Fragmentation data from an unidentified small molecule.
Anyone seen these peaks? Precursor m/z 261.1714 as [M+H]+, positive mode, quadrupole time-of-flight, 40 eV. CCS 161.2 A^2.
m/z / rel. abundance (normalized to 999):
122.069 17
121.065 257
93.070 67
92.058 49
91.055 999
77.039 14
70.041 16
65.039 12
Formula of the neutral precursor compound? C14H20N4O. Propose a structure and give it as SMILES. COc1ccccc1CNCc1ncnn1C(C)C.
